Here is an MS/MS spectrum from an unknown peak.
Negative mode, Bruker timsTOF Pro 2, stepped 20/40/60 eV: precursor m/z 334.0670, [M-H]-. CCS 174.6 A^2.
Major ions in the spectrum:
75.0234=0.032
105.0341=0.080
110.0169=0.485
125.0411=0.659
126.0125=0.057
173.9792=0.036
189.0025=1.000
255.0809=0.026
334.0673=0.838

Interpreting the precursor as [M-H]- gives M = 334.0670 + 1.0073, i.e. 335.0743 Da.
My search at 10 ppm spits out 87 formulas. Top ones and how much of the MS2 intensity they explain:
C15H14FN3O3S +0.9 ppm, 100%
C12H12F3N3O5 +4.1 ppm, 100%
C18H13N3O2S +4.3 ppm, 100%
Fragment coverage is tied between C15H14FN3O3S and C12H12F3N3O5; the assignment is C15H14FN3O3S (+0.9 ppm, RDBE 10).
Subformula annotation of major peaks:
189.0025 C7H6FO3S-, loss of C8H7N3
125.0411 C7H6FO-, loss of C8H7N3O2S
105.0341 C7H5O-, loss of C8H8FN3O2S
75.0234 C6H3-, loss of C9H10FN3O3S
Parts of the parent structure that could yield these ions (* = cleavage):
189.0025 *S(=O)(=O)c1ccc(OC)c(F)c1
125.0411 *c1ccc(OC)c(F)c1
105.0341 *c1ccc(OC)c(*)c1
Structure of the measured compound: N-[5-cyano-2-(methylamino)phenyl]-3-fluoro-4-methoxybenzene-1-sulfonamide, C15H14FN3O3S, CNc1ccc(C#N)cc1NS(=O)(=O)c1ccc(OC)c(F)c1.
Be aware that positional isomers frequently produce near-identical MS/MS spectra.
